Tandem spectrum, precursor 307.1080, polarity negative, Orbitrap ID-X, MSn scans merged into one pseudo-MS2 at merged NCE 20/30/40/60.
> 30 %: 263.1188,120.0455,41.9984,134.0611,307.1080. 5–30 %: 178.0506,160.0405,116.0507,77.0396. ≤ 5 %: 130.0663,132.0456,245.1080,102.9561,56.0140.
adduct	[M-H]-
neutral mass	308.1161
formula	C18H16N2O3
neutral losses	CO2 (carbon dioxide) to 263.1188
diagnostic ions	41.9984 = cyanate
class	Benzenoids > Benzene and substituted derivatives
smiles	c1ccccc1C(=O)NC(Cc1c[nH]c2ccccc12)C(=O)O
name	N-benzoyltryptophan
